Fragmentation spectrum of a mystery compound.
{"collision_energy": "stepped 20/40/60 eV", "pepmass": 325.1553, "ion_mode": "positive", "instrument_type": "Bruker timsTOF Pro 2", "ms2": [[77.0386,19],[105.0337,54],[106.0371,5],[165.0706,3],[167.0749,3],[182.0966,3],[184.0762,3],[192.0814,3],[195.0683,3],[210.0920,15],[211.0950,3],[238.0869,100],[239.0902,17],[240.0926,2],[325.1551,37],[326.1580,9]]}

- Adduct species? [M+H]+
- Neutral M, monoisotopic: 324.1474
- Ion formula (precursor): C19H21N2O3+
- Write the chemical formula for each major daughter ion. 238.0869 C15H12NO2+; 210.0920 C14H12NO+; 192.0814 C14H10N+; 105.0337 C7H5O+; 77.0386 C6H5+
- Calculated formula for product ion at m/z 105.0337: C7H5O+
- Going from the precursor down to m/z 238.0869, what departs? C4H9NO
- Marker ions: 105.0337 = benzoyl; 77.0386 = phenyl
- Which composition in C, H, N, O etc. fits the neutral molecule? C19H20N2O3
- RDBE: 11
- What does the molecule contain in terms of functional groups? amide; methoxy; benzene ring
- Inferred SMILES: COC1CN(C(=O)c2ccc(C)c(NC(=O)c3ccccc3)c2)C1
